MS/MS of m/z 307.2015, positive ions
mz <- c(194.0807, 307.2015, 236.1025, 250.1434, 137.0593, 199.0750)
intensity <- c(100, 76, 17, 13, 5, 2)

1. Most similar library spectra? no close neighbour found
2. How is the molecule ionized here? [M+H]+
3. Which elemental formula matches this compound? C17H26N2O3
4. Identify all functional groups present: amide, methoxy, secondary amine, benzene ring
5. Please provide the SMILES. N(C(=O)COc1c(CNC2CC2)cccc1OC)C(C)(C)C
6. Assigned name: N-tert-butyl-2-{2-[(cyclopropylamino)methyl]-6-methoxyphenoxy}acetamide
7. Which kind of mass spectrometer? Orbitrap ID-X
8. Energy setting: 20% (normalized)
